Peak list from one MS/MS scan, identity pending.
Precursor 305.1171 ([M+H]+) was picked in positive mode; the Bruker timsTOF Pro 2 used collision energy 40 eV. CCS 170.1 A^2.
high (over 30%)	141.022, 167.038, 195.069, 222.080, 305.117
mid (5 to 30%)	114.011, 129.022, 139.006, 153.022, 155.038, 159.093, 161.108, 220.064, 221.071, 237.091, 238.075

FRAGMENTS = 195.069 C10H12ClN2+, 167.038 C8H8ClN2+, 141.022 C6H6ClN2+, 139.006 C6H4ClN2+, 114.011 C5H5ClN+
FORMULA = C15H17ClN4O
GROUPS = aniline nitrogen, pyridine, piperidine, aryl chloride
SMILES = Clc1cnccc1N1CCCC(c2noc(C3CC3)n2)C1
